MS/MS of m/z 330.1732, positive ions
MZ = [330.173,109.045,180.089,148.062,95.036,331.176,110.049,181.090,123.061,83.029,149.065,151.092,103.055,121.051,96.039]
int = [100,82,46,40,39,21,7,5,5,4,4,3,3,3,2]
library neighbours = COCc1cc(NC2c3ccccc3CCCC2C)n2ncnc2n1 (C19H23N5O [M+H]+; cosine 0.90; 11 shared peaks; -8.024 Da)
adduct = [M+H]+
candidate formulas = C19H24ClN3 (+0.1 ppm), C17H20FN5O (+2.2 ppm), C13H28FNO5S (-3.9 ppm), C16H24FNO5 (+6.3 ppm), C12H23N7O2S (+7.7 ppm); 34 CHNOPSFCl formulas within 10 ppm
formula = C17H20FN5O
smiles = COCc1cc(NCC(C)(C)c2ccc(F)cc2)n2ncnc2n1
instrument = Bruker timsTOF Pro 2
collision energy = stepped 20/40/60 eV
ccs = 172.8
